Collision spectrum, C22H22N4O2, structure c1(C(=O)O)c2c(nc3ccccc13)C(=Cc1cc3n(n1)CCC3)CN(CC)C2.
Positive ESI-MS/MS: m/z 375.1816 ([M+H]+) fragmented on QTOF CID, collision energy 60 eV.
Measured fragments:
HIGH at m/z 181.077 [C12H9N2+]; 121.077 [C7H9N2+]; 193.078 [C13H9N2+]; 167.073 [C12H9N+].
MID at m/z 180.081 [C13H10N+]; 217.087; 166.065 [C12H8N+]; 168.079; 258.104 [C17H12N3+]; 209.107 [C14H13N2+]; 230.097; 229.086; 225.066 [C13H9N2O2+]; 286.135 [C19H16N3+]; 257.105; 228.083.
